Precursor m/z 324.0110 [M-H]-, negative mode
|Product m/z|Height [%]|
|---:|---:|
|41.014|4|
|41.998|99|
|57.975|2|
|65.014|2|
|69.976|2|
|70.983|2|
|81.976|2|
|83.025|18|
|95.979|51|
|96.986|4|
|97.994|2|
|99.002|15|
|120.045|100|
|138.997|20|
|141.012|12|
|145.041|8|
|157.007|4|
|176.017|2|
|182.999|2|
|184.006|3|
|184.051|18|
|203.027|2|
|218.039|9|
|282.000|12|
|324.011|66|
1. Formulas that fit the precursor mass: C7H18Cl2N3O3PS (-0.2 ppm), C9H7ClF3N5O3 (-2.1 ppm), C12H11N3O4S2 (-2.5 ppm); 46 CHNOPSFCl formulas within 5 ppm
2. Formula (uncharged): C12H11N3O4S2
3. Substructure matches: amide; sulfonamide; benzene ring; thiazole
4. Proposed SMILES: CC(=O)Nc1ncc(S(=O)(=O)NC(=O)c2ccccc2)s1
5. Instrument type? Orbitrap ID-X, MSn scans merged into one pseudo-MS2
6. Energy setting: stepped or merged NCE 20/30/40/60
